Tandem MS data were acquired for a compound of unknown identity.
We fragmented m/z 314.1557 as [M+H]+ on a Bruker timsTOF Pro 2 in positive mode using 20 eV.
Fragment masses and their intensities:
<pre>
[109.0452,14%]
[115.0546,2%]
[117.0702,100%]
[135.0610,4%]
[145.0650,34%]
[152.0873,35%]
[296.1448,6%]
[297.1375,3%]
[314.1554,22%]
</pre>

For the [M+H]+ case the neutral comes to 314.1557 - 1.0073 = 313.1484 Da.
Of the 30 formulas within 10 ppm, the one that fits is C19H20FNO2 (+2.0 ppm, RDBE 10).
Key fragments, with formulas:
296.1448 C19H19FNO+, loss of water (H2O)
152.0873 C9H11FN+, loss of C10H10O2
145.0650 C10H9O+, loss of C9H12FNO
117.0702 C9H9+, loss of C10H12FNO2
109.0452 C7H6F+, loss of C12H15NO2; fluorobenzyl
Putative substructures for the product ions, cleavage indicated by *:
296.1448 *CC(Cc1ccc(F)cc1)NC(=O)C1(c2ccccc2)CC1
152.0873 *CC(Cc1ccc(F)cc1)N*
145.0650 *C(=O)C1(c2ccccc2)CC1
117.0702 *C1(c2ccccc2)CC1
The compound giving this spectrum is N-[1-(4-fluorophenyl)-3-hydroxypropan-2-yl]-1-phenylcyclopropane-1-carboxamide, C19H20FNO2, SMILES O=C(NC(CO)Cc1ccc(F)cc1)C1(c2ccccc2)CC1.
Stereochemistry: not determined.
